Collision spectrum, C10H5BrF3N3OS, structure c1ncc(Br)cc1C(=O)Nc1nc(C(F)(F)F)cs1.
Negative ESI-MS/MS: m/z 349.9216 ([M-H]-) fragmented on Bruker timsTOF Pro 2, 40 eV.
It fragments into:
strong (>30%): 78.919 [Br-] 124.968 165.982 [C4HF3N2S-] 192.969 [C5F3N2OS-] 349.921 [C10H4BrF3N3OS-]
medium (5-30%): 155.945 [C5H3BrN-] 199.918 223.946 227.913 249.990 [C10H2F2N3OS-] 254.924 274.911 322.911
weak (<5%): 81.975 [C3NS-] 201.000 212.912
Ion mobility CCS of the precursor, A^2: 159.8
